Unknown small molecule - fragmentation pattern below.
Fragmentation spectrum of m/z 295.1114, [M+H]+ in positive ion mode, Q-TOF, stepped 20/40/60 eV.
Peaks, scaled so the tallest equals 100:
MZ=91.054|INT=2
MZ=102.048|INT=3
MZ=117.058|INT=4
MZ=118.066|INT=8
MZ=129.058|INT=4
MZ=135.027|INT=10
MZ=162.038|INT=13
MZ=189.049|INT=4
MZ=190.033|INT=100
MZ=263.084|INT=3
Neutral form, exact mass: 294.1038. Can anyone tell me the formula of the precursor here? C14H19N2O3S+. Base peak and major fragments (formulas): 190.033 C10H8NOS+; 189.049 C10H9N2S+; 162.038 C9H8NS+. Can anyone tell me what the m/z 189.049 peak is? C10H9N2S+. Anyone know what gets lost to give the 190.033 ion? C4H11NO2. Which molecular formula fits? C14H18N2O3S. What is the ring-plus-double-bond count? 7. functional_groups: amide, alcohol, methoxy, thiophene. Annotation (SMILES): COCC(CO)NC(=O)c1c[nH]cc1-c1ccc(C)s1.
